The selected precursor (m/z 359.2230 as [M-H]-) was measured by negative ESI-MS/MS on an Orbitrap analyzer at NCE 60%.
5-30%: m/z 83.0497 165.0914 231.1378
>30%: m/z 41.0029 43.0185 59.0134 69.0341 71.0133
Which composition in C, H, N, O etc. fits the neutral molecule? C22H32O4. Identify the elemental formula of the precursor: C22H31O4-. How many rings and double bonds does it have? 7. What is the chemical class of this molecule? Fatty Acyls / Eicosanoids. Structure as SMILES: OC(C=CC1C(O)CC2CC(=CCCCC(=O)O)CC21)C(C)CC#CC. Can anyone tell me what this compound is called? Iloprost.
